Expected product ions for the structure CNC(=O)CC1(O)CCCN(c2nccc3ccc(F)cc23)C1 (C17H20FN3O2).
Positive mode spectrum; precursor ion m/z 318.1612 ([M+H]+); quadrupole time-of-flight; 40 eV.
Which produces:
m/z (Th): 300.1507 245.1089 241.1143 175.0674 163.0671 146.0407 138.0918 81.0700
INTENSITY: 120 245 999 963 253 101 457 161
Ion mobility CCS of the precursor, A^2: 170.2
